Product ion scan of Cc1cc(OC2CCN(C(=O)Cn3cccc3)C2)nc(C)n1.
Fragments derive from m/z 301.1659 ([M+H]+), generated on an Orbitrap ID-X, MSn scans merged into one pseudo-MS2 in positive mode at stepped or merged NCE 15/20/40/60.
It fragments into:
strong (>30%): 80.049 84.044 125.071 301.167
medium (5-30%): 42.034 149.107 177.102
weak (<5%): 53.038 70.065
